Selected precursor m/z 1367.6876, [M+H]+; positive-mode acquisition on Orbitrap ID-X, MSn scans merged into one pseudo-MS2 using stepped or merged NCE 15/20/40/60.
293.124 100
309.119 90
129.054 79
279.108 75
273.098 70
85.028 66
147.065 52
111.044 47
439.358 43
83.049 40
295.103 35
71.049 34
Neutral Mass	1366.6769
Formula	C65H106O30
Fragments	309.119 C12H21O9+, 293.124 C12H21O8+, 129.054 C6H9O3+
Name	Raddeanoside R8
Smiles	OC1C(O)COC(OC2CCC3(C)C(CCC4(C)C3CC=C3C5CC(C)(C)CCC5(C(=O)OC5OC(COC6OC(CO)C(OC7OC(C)C(O)C(O)C7O)C(O)C6O)C(O)C(O)C5O)CCC34C)C2(C)C)C1OC1OC(CO)C(O)C(O)C1OC1OC(C)C(O)C(O)C1O
